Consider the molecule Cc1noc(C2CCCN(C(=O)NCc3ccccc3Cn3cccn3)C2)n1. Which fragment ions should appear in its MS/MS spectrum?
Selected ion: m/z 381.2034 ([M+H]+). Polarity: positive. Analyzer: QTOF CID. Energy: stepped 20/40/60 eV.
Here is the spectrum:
strong (>30%): 146.060 168.114 171.092 214.099
medium (5-30%): 91.055 118.065 119.050 139.087 144.081 194.093 381.204
weak (<5%): 83.025 84.082 127.055 128.052
